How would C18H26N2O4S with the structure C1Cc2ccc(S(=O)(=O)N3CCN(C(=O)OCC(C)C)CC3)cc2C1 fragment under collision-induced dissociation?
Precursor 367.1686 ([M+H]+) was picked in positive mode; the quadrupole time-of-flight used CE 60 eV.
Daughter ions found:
117.0702	999	C9H9+
85.0760	952	C4H9N2+
115.0545	815	C9H7+
91.0545	385	C7H7+
145.0766	56
